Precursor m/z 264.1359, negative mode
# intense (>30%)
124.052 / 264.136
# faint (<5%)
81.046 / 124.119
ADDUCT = [M-H]-
FORMULA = C13H19N3O3
SMILES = Cc1cc(NC(=O)CCC2CCC(C)O2)nc(=O)[nH]1
INSTRUMENT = Bruker timsTOF Pro 2
COLLISION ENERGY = 20 eV
CCS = 169.3
